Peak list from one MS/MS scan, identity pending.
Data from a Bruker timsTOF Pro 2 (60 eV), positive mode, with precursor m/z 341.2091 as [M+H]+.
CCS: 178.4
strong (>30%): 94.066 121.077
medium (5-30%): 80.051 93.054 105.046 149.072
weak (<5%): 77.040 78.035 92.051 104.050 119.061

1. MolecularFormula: C18H24N6O
2. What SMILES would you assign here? n1(C)ncc(C(=O)N2CCCN(c3ccc(C)nn3)CC2)c1C1CC1
